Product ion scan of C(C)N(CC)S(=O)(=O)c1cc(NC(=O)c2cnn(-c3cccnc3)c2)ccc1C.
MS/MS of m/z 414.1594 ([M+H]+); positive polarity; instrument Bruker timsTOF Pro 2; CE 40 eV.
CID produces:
{"ions": [[275.093, 100], [277.108, 67], [172.051, 63], [72.081, 40], [257.083, 12], [250.099, 8], [107.050, 6], [132.045, 5]]}
CCS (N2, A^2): 194.7
